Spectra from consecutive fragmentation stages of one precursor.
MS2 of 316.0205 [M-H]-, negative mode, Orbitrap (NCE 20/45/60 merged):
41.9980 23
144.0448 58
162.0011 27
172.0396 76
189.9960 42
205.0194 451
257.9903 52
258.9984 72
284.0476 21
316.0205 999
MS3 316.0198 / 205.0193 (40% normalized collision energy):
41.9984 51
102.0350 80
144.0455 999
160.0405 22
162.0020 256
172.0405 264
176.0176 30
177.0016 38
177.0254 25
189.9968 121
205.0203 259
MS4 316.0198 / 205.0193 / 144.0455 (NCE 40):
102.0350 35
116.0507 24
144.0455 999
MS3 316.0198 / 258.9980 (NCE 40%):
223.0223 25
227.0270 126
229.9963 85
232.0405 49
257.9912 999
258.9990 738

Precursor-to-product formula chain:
C16H11ClNO2S-, minus C6H4Cl gives C10H7NO2S-, minus CHOS gives C9H6NO-
C16H11ClNO2S-, minus C2H3NO gives C14H8ClOS-
1. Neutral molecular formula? C16H12ClNO2S
2. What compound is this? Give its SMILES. Cn1c(=O)c(Sc2ccc(Cl)cc2)c(O)c2ccccc21
3. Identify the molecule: 3-[(4-chlorophenyl)sulfanyl]-4-hydroxy-1-methyl-2(1H)-quinolinone
